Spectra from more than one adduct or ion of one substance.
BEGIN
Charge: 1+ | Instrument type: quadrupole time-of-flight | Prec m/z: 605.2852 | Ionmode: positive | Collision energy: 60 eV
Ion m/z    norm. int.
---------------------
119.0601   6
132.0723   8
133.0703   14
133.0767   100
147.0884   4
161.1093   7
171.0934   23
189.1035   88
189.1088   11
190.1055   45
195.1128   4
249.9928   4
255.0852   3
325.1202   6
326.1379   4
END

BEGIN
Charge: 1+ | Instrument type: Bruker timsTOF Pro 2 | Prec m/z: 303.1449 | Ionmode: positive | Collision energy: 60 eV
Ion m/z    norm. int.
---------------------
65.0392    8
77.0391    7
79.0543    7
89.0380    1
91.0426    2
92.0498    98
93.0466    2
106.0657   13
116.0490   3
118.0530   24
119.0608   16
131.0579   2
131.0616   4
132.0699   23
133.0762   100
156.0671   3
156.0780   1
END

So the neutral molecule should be 302.1390 from 605.2852 as [2M+H]+; 302.1376 from 303.1449 as [M+H]+.
FORMULA: C15H18N4O3
FRAGMENTS: from the [M+H]+ precursor, 133.0762 C8H9N2+, 132.0699 C8H8N2+, 119.0608 C7H7N2+, 118.0530 C7H6N2+, 92.0498 C6H6N+
SMILES: COCc1noc(CN2CC(C)C(=O)Nc3ccccc32)n1
